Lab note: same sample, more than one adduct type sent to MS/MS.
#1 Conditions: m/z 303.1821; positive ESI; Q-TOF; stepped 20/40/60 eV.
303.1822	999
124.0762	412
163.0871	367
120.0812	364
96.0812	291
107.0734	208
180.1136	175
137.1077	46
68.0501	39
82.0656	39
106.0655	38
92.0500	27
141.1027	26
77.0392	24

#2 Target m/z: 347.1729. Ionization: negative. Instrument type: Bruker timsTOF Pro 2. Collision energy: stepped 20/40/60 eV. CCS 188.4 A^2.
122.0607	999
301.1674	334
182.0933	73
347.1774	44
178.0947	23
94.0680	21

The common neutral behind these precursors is 302.1748 from 303.1821 as [M+H]+; 302.1747 from 347.1729 as [M+HCOO]-.
1. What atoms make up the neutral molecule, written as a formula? C16H22N4O2
2. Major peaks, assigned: from the [M+H]+ precursor, 163.0871 C9H11N2O+; 124.0762 C7H10NO+; 120.0812 C8H10N+; 107.0734 C7H9N+; 96.0812 C6H10N+
3. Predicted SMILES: Cc1ccc(CCNC(=O)NC2CC(=O)N(C3CC3)C2)cn1
